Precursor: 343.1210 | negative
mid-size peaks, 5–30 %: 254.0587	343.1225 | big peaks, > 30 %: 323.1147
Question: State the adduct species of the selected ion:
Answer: [M-H]-
Question: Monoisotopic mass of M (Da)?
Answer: 344.1285
Question: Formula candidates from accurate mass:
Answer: C17H17FN4O3 (-0.6 ppm), C12H18ClFN8O (+1.9 ppm), C14H26F2O3S2 (-2.5 ppm), C17H26ClO3P (-7.4 ppm), C18H15F3N4 (+9.9 ppm); 72 CHNOPSFCl formulas within 10 ppm
Question: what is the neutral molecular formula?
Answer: C17H17FN4O3
Question: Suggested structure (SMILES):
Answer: NC(=O)c1ccc(F)c(NC(=O)c2ccc(N3CCOCC3)nc2)c1
Question: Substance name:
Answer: N-(5-carbamoyl-2-fluorophenyl)-6-(morpholin-4-yl)pyridine-3-carboxamide
Question: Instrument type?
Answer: Bruker timsTOF Pro 2
Question: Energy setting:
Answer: 20 eV
Question: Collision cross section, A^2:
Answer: 198.1
